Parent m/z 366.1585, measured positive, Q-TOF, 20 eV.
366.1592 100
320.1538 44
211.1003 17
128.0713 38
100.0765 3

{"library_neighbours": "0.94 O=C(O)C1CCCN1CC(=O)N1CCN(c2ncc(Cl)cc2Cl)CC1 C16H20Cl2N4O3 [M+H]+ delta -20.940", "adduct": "[M+H]+", "candidate_formulas": "C15H25ClFN3O4 (-1.5 ppm), C18H24ClN3O3 (+1.7 ppm), C16H26ClF2N3S (+2.2 ppm), C15H25ClF5NO (-8.9 ppm), C12H23N5O8 (-9.4 ppm); 71 CHNOPSFCl formulas within 10 ppm", "formula": "C18H24ClN3O3", "fragments": "320.1538 C17H23ClN3O+, 211.1003 C11H16ClN2+, 128.0713 C6H10NO2+", "smiles": "O=C(O)C1CCCN1CC(=O)N1CCN(Cc2cccc(Cl)c2)CC1"}
